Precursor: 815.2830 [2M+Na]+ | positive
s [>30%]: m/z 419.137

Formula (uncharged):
C20H20F4N2O2
Any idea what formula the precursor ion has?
C40H40F8N4NaO4+
Which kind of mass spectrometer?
Bruker timsTOF Pro 2
Collision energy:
20 eV
Collision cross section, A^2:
267.5
